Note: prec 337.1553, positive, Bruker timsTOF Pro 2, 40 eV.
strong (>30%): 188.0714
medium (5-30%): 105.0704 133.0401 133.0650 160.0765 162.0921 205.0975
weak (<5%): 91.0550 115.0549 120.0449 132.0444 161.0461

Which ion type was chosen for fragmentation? [M+H]+. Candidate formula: C20H20N2O3. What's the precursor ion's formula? C20H21N2O3+. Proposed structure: O=C(NC1c2ccccc2CC1O)c1ccc(N2CCCC2=O)cc1.
